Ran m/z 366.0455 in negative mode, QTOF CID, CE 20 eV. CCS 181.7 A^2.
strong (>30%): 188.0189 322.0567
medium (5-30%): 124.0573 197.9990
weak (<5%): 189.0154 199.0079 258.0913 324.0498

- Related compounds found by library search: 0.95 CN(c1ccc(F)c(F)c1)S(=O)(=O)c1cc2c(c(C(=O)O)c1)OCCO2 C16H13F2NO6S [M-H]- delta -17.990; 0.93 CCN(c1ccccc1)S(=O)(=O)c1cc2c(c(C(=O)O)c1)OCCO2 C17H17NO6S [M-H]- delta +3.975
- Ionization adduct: [M-H]-
- If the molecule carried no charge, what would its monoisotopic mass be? 367.0526
- Best-fit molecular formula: C16H14FNO6S
- Functional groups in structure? carboxylic acid, aniline nitrogen, sulfonamide, benzene ring, aryl fluoride
- Deduced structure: CN(c1ccc(F)cc1)S(=O)(=O)c1cc2c(c(C(=O)O)c1)OCCO2
